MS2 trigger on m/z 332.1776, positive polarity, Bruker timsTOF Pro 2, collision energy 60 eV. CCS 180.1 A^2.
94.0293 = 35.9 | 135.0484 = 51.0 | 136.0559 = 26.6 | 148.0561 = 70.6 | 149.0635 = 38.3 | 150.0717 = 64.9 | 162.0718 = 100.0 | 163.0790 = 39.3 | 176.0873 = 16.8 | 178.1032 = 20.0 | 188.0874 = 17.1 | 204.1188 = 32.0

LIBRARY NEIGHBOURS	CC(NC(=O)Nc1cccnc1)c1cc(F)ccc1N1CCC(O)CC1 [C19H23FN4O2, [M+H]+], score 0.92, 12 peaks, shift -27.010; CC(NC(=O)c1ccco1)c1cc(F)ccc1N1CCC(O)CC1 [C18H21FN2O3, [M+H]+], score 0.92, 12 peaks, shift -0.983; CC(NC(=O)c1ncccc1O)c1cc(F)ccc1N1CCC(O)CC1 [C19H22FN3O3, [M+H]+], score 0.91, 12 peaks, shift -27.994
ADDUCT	[M+H]+
FORMULA	C18H22FN3O2
SMILES	c1(N2CCC(O)CC2)ccc(F)cc1C(C)NC(=O)c1ccc[nH]1
